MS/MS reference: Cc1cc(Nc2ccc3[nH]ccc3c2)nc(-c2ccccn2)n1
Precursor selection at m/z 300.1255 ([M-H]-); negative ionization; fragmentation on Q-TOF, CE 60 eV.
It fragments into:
141.0451	100
297.1017	43
298.1099	42
115.0419	37
154.0533	27
181.0646	16
130.0524	16
283.0871	15
106.0405	13
284.0943	11
185.0835	10
Collision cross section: 183.4
